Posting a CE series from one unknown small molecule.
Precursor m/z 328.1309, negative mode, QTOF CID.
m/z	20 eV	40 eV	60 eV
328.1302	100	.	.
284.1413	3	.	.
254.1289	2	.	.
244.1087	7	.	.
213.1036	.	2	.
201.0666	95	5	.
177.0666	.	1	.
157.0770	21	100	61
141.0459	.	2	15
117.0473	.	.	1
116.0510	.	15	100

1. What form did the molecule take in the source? [M-H]-
2. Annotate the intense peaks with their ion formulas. 157.0770 C10H9N2-; 141.0459 C9H5N2-
3. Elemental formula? C17H19N3O4
4. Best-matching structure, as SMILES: Cc1nn(-c2ccccc2)cc1C(=O)N1CCOC(CC(=O)O)C1
